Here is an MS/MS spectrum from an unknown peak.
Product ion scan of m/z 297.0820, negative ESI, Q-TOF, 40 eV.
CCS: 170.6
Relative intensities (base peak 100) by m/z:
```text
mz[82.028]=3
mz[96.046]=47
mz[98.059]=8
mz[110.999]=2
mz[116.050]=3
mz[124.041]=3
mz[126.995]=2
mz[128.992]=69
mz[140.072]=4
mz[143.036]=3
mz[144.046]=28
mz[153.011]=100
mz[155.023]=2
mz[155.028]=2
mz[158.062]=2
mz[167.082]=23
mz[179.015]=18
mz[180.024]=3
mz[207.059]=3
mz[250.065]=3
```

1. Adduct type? [M-H]-
2. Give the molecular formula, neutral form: C14H16ClFN2O2
3. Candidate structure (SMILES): CC(NC(=O)C1CCCC(=O)N1)c1cccc(Cl)c1F
